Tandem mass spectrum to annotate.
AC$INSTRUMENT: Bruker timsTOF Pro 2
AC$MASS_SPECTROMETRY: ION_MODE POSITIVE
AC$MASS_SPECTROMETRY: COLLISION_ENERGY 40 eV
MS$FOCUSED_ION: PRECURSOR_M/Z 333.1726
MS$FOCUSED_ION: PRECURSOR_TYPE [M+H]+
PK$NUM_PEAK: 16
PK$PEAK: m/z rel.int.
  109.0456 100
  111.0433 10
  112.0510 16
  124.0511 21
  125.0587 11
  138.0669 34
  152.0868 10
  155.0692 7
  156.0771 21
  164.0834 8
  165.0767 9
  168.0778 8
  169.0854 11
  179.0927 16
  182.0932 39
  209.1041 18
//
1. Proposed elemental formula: C17H21FN4O2
2. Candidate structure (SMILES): N1(Cc2cccc(F)c2)CCN(c2cncc(OCCO)n2)CC1
